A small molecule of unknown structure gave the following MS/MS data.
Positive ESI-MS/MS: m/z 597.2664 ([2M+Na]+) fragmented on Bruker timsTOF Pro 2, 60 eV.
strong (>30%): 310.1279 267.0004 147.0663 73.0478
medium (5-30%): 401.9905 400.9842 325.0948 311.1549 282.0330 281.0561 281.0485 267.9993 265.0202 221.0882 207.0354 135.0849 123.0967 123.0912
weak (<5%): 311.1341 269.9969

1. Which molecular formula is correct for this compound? C14H17N5O2
2. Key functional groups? nitrile, pyrazole, pyrimidine
3. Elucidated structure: CCn1cc(C#N)c(=O)n(Cc2ccn(C(C)C)n2)c1=O
